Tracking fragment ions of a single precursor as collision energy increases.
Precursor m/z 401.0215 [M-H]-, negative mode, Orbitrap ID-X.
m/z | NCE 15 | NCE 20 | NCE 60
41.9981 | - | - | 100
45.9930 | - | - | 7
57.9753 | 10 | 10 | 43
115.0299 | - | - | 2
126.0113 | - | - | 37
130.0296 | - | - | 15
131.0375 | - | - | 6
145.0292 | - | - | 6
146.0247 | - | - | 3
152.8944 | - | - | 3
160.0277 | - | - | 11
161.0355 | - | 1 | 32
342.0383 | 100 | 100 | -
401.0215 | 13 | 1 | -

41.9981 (CNO-) becomes the base peak at high energy, while 342.0383 (C15H9ClN5O3-) holds that role at low energy.
{"fragments": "342.0383 C15H9ClN5O3-, 57.9753 CNS-, 41.9981 CNO-", "formula": "C16H11ClN6O3S", "smiles": "NC(=S)n1[nH]c(-c2ccc([N+](=O)[O-])cc2)c(N=Nc2cccc(Cl)c2)c1=O"}
